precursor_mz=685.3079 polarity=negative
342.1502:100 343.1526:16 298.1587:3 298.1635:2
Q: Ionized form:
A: [2M-H]-
Q: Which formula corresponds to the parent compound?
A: C15H25N3O4S
Q: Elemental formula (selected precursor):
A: C30H49N6O8S2-
Q: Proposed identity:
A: 2-{1-[(1-butyl-3-methyl-1H-pyrazol-4-yl)sulfonyl]piperidin-3-yl}acetic acid
Q: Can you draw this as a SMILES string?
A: CCCCn1cc(S(=O)(=O)N2CCCC(CC(=O)O)C2)c(C)n1
Q: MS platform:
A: Bruker timsTOF Pro 2
Q: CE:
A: 40 eV
Q: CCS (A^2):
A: 250.5
